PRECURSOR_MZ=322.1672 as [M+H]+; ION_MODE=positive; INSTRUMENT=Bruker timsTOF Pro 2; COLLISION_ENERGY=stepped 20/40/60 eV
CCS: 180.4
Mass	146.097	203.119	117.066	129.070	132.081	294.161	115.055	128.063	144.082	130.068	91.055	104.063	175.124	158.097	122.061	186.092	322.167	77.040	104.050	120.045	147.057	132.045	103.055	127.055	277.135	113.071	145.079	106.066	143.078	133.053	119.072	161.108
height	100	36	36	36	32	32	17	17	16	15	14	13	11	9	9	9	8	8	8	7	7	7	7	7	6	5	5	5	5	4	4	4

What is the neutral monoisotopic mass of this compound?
321.1590
Annotated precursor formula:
C18H20N5O+
Which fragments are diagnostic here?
91.055 = benzyl/tropylium
Molecular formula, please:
C18H19N5O
Elucidated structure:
NC1CN(C(=O)Cn2nnc3ccccc32)CC1c1ccccc1
